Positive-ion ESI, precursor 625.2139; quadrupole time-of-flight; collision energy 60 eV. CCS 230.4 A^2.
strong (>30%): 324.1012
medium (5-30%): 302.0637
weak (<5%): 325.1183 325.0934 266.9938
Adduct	[2M+Na]+
Formula	C14H17F2NO4
